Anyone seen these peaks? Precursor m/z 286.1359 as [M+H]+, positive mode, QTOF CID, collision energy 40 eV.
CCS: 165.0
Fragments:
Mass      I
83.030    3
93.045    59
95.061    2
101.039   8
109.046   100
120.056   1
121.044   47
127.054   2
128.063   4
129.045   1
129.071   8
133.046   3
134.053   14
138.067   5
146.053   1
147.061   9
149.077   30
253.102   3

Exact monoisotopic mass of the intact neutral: 285.1277. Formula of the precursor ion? C16H17FN3O+. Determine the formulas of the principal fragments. 253.102 C15H12FN3+, 149.077 C10H10F+, 147.061 C10H8F+, 138.067 C6H8N3O+, 134.053 C9H7F+, 121.044 C8H6F+, 109.046 C7H6F+, 101.039 C8H5+. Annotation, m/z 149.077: C10H10F+. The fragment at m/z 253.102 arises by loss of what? CH5O. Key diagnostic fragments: 109.046 = fluorobenzyl. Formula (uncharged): C16H16FN3O. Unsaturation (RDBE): 10. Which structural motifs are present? amide; benzene ring; aryl fluoride. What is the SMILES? Cc1cnc(C(=O)NCC2(c3ccc(F)cc3)CC2)cn1. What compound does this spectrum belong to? N-{[1-(4-fluorophenyl)cyclopropyl]methyl}-5-methylpyrazine-2-carboxamide.
